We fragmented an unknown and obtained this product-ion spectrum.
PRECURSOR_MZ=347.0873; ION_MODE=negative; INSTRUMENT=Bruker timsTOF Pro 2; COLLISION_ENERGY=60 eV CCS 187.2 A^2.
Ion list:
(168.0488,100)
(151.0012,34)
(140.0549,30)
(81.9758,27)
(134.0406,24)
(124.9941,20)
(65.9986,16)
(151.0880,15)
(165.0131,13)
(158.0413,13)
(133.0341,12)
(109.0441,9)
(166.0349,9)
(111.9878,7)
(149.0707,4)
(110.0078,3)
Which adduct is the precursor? [M-H]-. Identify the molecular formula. C17H17FN2O3S. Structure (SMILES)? O=C(O)C1CCCCN1C(=O)c1cnc(Cc2ccc(F)cc2)s1.
